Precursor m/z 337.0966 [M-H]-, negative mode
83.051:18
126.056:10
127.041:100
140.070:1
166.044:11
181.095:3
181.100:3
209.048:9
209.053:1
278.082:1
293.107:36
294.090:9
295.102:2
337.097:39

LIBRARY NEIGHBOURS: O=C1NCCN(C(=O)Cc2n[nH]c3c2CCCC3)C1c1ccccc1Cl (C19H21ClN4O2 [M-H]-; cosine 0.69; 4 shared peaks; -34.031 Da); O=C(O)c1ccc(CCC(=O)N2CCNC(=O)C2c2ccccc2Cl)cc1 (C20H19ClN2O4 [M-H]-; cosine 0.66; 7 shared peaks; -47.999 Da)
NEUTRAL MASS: 338.1033
CANDIDATE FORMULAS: C16H19ClN2O4 (+1.6 ppm), C14H24ClO5P (-3.3 ppm), C15H22ClF2O2P (+7.3 ppm), C9H15F5N4O4 (+7.5 ppm), C14H18ClF3N2O2 (+8.8 ppm); 80 CHNOPSFCl formulas within 10 ppm
FORMULA: C16H19ClN2O4
FRAGMENTS: 293.107 C15H18ClN2O2-; 166.044 C9H9ClN-; 127.041 C6H7O3-; 126.056 C6H8NO2-; 83.051 C5H7O-
SMILES: CC(C)(CC(=O)N1CCNC(=O)C1c1ccccc1Cl)C(=O)O
INSTRUMENT: Bruker timsTOF Pro 2
COLLISION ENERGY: 20/40/60 eV combined
CCS: 175.1
